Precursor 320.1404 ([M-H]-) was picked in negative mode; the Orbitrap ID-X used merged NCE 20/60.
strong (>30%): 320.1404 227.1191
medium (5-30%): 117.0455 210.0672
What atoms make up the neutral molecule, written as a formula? C19H19N3O2
Write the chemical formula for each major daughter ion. 210.0672 C12H8N3O-
What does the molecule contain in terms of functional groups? amide; benzene ring; pyridine
Which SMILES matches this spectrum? O=C(Nc1ccc(-c2nc3ncccc3o2)cc1)C1CCCCC1
Name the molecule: N-(4-[1,3]oxazolo[4,5-b]pyridin-2-ylphenyl)cyclohexanecarboxamide
